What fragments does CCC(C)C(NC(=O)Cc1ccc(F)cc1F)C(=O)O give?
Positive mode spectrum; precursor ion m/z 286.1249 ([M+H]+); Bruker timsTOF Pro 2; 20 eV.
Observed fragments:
# + (below 5%)
69.071 [C5H9+], 172.059 [C8H8F2NO+]
# ++ (5-30%)
132.103 [C6H14NO2+]
# +++ (above 30% of base peak)
86.097 [C5H12N+], 127.036 [C7H5F2+], 240.120 [C13H16F2NO+]
CCS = 160.0
